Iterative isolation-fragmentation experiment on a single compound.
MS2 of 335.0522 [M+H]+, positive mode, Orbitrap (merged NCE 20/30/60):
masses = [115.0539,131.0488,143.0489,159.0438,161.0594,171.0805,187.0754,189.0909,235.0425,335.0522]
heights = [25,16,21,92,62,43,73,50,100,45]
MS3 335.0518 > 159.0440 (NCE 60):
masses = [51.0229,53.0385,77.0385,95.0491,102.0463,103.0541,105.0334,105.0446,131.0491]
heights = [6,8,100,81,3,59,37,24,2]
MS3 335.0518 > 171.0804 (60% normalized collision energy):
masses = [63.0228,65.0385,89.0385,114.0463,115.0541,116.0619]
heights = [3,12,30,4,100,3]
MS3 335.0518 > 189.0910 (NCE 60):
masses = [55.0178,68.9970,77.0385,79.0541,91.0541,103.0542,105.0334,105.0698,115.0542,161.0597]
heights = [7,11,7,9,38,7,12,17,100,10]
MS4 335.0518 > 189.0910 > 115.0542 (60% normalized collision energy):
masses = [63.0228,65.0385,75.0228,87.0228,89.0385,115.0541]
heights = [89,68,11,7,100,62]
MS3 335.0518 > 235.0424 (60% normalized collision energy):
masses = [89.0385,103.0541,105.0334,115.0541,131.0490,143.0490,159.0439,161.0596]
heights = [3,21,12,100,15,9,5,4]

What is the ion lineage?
C15H15N2O3S2+ -(C3H4N2O2S2)-> C12H11O+
C15H15N2O3S2+ -(C3H4N2S)-> C12H11O3S+
Question: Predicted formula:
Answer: C15H14N2O3S2
Question: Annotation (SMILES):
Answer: O(CC)c1ccc(S(=O)(=O)Nc2nccs2)c2ccccc12
